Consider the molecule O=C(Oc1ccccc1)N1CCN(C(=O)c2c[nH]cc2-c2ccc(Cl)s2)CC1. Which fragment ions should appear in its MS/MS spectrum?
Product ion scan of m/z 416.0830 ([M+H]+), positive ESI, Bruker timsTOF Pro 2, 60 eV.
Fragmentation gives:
strong (>30%): 147.0143 [C8H5NS+] 174.0016 [C9H4NOS+] 175.0093 209.9780 [C9H5ClNOS+]
medium (5-30%): 138.0112 146.0064 [C8H4NS+] 154.9723 166.0060 181.9834 [C8H5ClNS+]
weak (<5%): 113.0713 [C5H9N2O+] 150.0114
